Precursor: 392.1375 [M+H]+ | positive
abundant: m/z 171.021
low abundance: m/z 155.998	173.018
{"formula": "C19H22ClN3O4", "fragments": "171.021 C8H8ClO2+", "smiles": "C(NC(=O)c1ncoc1C1C2CNC1C2)c1cc(Cl)c(OCC)c(OC)c1", "instrument": "Bruker timsTOF Pro 2", "collision_energy": "40 eV", "ccs": "182.0"}
